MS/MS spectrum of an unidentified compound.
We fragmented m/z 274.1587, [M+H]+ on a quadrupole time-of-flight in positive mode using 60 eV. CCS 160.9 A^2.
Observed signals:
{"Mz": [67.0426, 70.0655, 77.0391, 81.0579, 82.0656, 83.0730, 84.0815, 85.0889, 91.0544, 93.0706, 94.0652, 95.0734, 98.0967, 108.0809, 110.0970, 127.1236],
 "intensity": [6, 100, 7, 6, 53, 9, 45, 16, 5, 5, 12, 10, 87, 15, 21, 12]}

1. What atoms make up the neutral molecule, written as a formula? C12H23N3O2S
2. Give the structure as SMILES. CC1(C)CN(S(=O)(=O)CCCC#N)CC(C)(C)N1
